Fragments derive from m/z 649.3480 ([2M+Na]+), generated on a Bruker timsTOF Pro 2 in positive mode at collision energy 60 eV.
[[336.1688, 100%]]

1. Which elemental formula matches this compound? C18H23N3O2
